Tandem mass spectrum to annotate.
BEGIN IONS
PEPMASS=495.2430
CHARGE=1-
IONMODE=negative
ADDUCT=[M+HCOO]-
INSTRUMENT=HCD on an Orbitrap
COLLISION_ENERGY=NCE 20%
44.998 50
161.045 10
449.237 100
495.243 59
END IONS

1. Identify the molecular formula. C21H38O10
2. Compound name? Atractyloside B
3. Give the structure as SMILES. CC(C)(OC1OC(CO)C(O)C(O)C1O)C1CCC(O)(CO)C2CC(O)C(C)(O)C2C1
4. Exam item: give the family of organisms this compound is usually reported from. Asteraceae
